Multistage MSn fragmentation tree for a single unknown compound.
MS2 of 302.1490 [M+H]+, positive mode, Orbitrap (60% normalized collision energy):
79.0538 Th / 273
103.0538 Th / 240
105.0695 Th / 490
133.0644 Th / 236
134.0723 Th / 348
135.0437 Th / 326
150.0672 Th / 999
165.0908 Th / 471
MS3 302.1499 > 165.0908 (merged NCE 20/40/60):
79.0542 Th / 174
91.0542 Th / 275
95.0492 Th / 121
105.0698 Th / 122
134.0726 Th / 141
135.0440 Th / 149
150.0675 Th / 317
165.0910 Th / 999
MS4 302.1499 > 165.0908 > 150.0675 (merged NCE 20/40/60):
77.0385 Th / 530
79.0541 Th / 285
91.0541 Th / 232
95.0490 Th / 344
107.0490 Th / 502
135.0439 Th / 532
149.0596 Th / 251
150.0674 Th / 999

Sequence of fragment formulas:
C16H20N3O3+ -(C6H7N3O)-> C10H13O2+ -(CH3)-> C9H10O2+
1. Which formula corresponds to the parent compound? C16H19N3O3
2. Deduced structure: COc1ccc(CCNC(=O)c2cncc(C)n2)cc1OC
3. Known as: N-[2-(3,4-dimethoxyphenyl)ethyl]-6-methylpyrazine-2-carboxamide
